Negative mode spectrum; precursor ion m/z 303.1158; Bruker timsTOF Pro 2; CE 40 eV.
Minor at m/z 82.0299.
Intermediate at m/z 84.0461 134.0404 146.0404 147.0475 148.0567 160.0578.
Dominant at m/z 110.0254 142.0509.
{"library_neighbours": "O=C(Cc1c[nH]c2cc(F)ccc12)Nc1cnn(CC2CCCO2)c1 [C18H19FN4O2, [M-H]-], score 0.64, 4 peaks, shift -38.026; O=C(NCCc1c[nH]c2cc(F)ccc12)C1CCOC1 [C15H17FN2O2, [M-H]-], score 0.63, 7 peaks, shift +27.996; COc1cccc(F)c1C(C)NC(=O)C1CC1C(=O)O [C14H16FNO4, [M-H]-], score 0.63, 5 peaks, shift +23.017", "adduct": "[M-H]-", "neutral_mass": "304.1223", "candidate_formulas": "C9H17FN8OS (+0.2 ppm), C16H17FN2O3 (+2.5 ppm), C19H16N2O2 (+6.2 ppm), C11H23F2O5P (-6.7 ppm), C11H23F3N2S2 (-7.9 ppm); 43 CHNOPSFCl formulas within 10 ppm", "formula": "C16H17FN2O3", "precursor_ion": "C16H16FN2O3-", "fragments": "148.0567 C9H7FN-, 142.0509 C6H8NO3-, 134.0404 C8H5FN-", "smiles": "COC(=O)C1CC1C(=O)NCCc1c[nH]c2ccc(F)cc12"}
